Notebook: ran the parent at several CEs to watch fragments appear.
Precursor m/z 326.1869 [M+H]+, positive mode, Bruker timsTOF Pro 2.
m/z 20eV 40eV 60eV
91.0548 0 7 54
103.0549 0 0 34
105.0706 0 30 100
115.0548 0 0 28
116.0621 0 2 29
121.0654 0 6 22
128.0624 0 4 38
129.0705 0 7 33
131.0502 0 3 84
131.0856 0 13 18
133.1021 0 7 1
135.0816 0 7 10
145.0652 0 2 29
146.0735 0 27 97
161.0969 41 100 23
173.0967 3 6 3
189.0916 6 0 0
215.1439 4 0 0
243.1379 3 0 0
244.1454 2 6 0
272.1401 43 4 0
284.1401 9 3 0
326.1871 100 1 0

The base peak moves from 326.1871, C19H24N3O2+, at the lowest energy to 105.0706, C8H9+, at the highest.
Deduce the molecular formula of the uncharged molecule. C19H23N3O2. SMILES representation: COc1cc(C2(C(=O)Nc3cnn(CC4CC4)c3)CC2)ccc1C.
